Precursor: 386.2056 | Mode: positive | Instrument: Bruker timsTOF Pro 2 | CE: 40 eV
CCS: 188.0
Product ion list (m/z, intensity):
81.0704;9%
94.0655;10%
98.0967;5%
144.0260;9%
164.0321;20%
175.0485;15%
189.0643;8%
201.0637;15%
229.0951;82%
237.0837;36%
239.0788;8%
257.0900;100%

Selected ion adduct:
[M+H]+
Which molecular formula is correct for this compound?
C19H26F3N3O2
Write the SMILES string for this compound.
COC1CCCCC1NC(=O)C1CCCN(c2ncccc2C(F)(F)F)C1
